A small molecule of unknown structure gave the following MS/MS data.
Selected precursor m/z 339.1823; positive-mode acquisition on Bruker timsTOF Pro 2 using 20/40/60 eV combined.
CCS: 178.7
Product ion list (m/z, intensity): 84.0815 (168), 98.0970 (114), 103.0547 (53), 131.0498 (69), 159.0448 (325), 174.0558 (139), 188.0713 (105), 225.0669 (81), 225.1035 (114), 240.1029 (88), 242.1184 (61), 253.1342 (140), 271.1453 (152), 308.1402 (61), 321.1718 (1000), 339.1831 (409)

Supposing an [M+H]+ ion, M works out to 339.1823 - 1.0073 = 338.1750 Da.
Against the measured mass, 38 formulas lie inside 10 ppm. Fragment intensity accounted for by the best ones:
C11H24ClFN8O +1.4 ppm, 95%
C10H24FN8O2P +1.9 ppm, 98%
C19H22N4O2 +2.2 ppm, 100%
C9H20F2N10O2 +3.4 ppm, 95%
Candidate C19H22N4O2 preferred (+2.2 ppm, RDBE 11); candidates such as C10H24FN8O2P achieve the same coverage only with more heteroatom kinds.
Taking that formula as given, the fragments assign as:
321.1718 C19H21N4O+, loss of water (H2O)
271.1453 C16H19N2O2+, loss of C3H4N2
253.1342 C16H17N2O+, loss of C3H6N2O
174.0558 C10H8NO2+, loss of C9H15N3
159.0448 C10H7O2+, loss of C9H16N4
98.0970 C6H12N+, loss of C13H11N3O2
84.0815 C5H10N+, loss of C14H13N3O2
Pretty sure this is c12ccccc1c(Cn1cccn1)c(C(=O)N(C)C1(CN)CCC1)o2 - formula checks out as C19H22N4O2.
